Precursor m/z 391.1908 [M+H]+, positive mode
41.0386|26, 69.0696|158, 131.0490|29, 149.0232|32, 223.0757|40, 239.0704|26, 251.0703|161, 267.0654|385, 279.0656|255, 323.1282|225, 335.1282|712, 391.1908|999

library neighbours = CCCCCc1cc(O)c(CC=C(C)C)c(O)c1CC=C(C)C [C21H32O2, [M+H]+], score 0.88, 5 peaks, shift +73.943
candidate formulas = C25H26O4 (+1.1 ppm), C20H29F3O2S (-1.3 ppm), C19H32Cl2N2O2 (-1.4 ppm), C23H28F2OS (+1.6 ppm), C15H24F6N4O (-4.9 ppm); 51 CHNOPSFCl formulas within 5 ppm
formula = C25H26O4
neutral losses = C4H8 (butene) to 335.1282; C5H8 (isoprene (C5H8)) to 323.1282
name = Erysubin f
smiles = CC(C)=CCc1cc(-c2coc3c(CC=C(C)C)c(O)ccc3c2=O)ccc1O
main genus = Erythrina
instrument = Orbitrap ID-X
collision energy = stepped or merged NCE 20/30/60
